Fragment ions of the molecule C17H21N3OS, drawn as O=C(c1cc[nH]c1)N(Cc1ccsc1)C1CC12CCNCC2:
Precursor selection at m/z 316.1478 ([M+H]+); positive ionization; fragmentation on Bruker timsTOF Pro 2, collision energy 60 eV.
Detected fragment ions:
tall: [94.029 [C5H4NO+] / 97.011 [C5H5S+]]
medium: [110.097 [C7H12N+]]
short: [66.034 [C4H4N+] / 95.073 [C6H9N+] / 106.029 [C6H4NO+] / 81.070 [C6H9+] / 108.081 [C7H10N+]]
